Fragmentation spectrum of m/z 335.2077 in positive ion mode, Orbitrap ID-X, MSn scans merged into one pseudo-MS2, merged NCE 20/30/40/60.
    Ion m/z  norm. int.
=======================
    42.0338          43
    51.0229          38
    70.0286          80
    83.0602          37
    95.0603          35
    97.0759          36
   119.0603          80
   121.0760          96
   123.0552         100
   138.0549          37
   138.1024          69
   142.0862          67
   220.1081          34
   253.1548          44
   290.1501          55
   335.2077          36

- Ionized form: [M+H]+
- If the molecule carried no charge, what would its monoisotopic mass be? 334.2005
- Determine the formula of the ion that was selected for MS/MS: C17H27N4O3+
- Formula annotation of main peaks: 123.0552 C6H7N2O+, 121.0760 C7H9N2+, 70.0286 C3H4NO+
- Any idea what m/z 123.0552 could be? C6H7N2O+
- Product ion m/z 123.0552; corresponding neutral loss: C11H20N2O2
- What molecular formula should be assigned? C17H26N4O3
- How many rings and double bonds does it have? 7
- Functional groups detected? amide, lactam, morpholine, imidazole
- Connectivity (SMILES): CCN1C(=O)CC(C(=O)N2CCOC(C)(C)C2)C1c1nccn1C
